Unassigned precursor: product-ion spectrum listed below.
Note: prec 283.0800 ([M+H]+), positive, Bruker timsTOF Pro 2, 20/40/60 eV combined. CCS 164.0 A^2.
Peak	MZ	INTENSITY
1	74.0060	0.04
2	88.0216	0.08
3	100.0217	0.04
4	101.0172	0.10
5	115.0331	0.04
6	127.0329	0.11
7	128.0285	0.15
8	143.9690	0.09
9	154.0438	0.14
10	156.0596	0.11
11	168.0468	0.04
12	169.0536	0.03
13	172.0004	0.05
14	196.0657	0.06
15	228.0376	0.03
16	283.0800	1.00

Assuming [M+H]+, subtracting the adduct gives 283.0800 - 1.0073 = 282.0727 Da for the neutral.
The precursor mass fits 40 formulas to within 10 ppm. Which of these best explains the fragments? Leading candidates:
C10H14N6S2 +2.1 ppm, 97%
C9H16ClFN4OS +3.5 ppm, 100%
C8H16FN4O2PS +4.1 ppm, 100%
Tied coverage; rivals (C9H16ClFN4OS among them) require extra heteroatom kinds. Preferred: C10H14N6S2, +2.1 ppm, RDBE 7.
Formulas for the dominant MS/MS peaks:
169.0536 C6H9N4S+, loss of C4H6N2S
168.0468 C6H8N4S+, loss of C4H7N2S
156.0596 C6H10N3S+, loss of C4H5N3S
154.0438 C6H8N3S+, loss of C4H7N3S
128.0285 C4H6N3S+, loss of C6H9N3S
127.0329 C5H7N2S+, loss of C5H8N4S
115.0331 C4H7N2S+, loss of C6H8N4S
101.0172 C3H5N2S+, loss of C7H10N4S
Which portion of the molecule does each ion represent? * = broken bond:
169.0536 *N1CCN(c2ncns2)CC1
168.0468 *N1CCN(c2ncns2)CC1
115.0331 *c1nc(CC)ns1
101.0172 *Cc1nsc(*)n1
With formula C10H14N6S2, the structure that explains the spectrum is CCc1nsc(N2CCN(c3ncns3)CC2)n1.
